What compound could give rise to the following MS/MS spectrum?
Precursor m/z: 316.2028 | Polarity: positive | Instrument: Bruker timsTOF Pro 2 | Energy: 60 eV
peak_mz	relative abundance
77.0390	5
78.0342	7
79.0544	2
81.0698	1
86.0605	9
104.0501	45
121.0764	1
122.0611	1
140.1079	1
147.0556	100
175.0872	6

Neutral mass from [M+H]+: 316.2028 - 1.0073 = 315.1955 Da.
Formula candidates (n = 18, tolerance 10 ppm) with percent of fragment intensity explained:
C16H30NO3P -2.6 ppm, 75%
C18H25N3O2 +2.7 ppm, 100%
C13H26ClN7 +5.4 ppm, 75%
The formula C18H25N3O2 best accounts for the observed fragments, at +2.7 ppm and RDBE 8.
Main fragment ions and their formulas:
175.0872 C10H11N2O+, loss of C8H15NO
147.0556 C8H7N2O+, loss of C10H19NO
104.0501 C7H6N+, loss of C11H20N2O2
86.0605 C4H8NO+, loss of C14H18N2O
78.0342 C5H4N+, loss of C13H22N2O2
Formula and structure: C18H25N3O2; O=C(Nc1ccc(C2CCC2)cn1)N1CCOCC1CC1CC1
